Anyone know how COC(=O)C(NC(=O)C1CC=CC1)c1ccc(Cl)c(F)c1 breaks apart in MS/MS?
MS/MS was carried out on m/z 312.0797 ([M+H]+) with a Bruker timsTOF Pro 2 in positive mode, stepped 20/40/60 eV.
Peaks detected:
mz,intensity,formula
65.039,10,C5H5+
67.055,100,C5H7+
95.050,30,C6H7O+
109.046,15,C7H6F+
158.017,34,C7H6ClFN+
173.017,58,C8H7ClFO+
201.012,53,C9H7ClFO2+
218.038,53,C9H10ClFNO2+
Collision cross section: 170.2
